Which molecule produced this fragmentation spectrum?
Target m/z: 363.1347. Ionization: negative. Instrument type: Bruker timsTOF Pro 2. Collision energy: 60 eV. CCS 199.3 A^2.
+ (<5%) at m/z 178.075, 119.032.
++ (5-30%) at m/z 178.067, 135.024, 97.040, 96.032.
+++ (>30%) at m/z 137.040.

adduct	[M+HCOO]-
formula	C17H19FN2O3
smiles	CC(NC(=O)NC1C=CC(CO)C1)c1cc2cc(F)ccc2o1
